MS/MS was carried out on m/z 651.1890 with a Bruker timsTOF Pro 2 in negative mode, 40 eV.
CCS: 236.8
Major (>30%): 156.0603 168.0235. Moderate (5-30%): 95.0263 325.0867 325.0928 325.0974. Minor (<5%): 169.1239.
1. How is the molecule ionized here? [2M-H]-
2. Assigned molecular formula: C12H18N6OS2
3. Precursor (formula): C24H35N12O2S4-
4. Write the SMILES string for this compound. CNc1nc(CNC(=O)Nc2nnc(C(C)(C)C)s2)cs1
5. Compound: 1-(5-tert-butyl-1,3,4-thiadiazol-2-yl)-3-{[2-(methylamino)-1,3-thiazol-4-yl]methyl}urea
